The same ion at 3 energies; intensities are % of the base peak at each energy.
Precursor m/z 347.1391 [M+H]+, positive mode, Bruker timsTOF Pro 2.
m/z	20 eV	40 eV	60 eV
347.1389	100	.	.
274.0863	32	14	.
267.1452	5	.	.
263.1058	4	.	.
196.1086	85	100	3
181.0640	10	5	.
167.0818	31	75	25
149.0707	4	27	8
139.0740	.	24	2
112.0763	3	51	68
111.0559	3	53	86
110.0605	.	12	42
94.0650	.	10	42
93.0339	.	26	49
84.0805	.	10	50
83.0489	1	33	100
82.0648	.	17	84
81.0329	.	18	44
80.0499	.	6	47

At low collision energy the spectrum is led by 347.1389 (C13H23N4O5S+); at high energy, 83.0489 (C5H7O+) takes over.
formula: C13H22N4O5S
smiles: C1CC(c2nc(C)no2)OC1CN(CC(=O)NCC)S(C)(=O)=O
